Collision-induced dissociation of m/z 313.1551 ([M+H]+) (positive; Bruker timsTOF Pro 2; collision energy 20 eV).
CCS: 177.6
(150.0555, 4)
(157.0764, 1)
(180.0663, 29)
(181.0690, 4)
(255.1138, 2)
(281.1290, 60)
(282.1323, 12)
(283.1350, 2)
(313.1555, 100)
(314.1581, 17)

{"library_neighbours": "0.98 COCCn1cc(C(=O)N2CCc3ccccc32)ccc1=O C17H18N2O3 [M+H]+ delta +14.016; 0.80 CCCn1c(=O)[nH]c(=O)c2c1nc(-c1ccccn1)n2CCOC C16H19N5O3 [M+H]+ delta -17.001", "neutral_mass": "312.1474", "formula": "C18H20N2O3", "fragments": "281.1290 C17H17N2O2+, 180.0663 C9H10NO3+, 150.0555 C8H8NO2+", "groups": "amide, methoxy, benzene ring, pyridine", "smiles": "C1(C)Cc2ccccc2N1C(=O)c1ccc(=O)n(CCOC)c1"}
